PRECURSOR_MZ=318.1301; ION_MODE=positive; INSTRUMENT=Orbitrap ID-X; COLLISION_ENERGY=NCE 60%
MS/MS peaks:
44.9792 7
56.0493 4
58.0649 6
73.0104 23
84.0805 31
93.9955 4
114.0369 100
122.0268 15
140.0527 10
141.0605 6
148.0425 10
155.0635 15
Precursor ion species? [M+H]+. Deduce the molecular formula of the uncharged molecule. C13H23N3O2S2. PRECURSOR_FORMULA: C13H24N3O2S2+. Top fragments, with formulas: 155.0635 C7H11N2S+, 114.0369 C5H8NS+, 84.0805 C5H10N+. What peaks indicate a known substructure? 84.0805 = tetrahydropyridinium (piperidine type). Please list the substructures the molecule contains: sulfonamide; piperidine; thiazole. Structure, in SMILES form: Cc1nc(C)c(C(C)N(C)S(=O)(=O)N2CCCCC2)s1.
